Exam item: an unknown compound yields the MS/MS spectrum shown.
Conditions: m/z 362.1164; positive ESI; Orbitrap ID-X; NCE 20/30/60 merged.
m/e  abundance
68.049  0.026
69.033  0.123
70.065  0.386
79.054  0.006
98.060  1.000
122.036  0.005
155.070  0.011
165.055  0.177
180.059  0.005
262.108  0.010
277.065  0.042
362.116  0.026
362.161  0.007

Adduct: [M+H]+
Formula: C17H19N3O4S
Class: Methoxybenzenes
Smiles: COc1ccc(C(=O)N(CN2CCCC2=O)c2nccs2)cc1OC
Name: 3,4-dimethoxy-N-[(2-oxopyrrolidin-1-yl)methyl]-N-(1,3-thiazol-2-yl)benzamide
